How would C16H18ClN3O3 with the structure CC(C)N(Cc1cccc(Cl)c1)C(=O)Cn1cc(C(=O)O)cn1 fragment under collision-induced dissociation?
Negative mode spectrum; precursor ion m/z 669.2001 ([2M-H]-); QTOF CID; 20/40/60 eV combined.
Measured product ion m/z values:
**+++ [over 30%]** 334.096 [C16H17ClN3O3-]
**++ [5 to 30%]** 290.106 [C15H17ClN3O-] 208.053 [C11H11ClNO-]
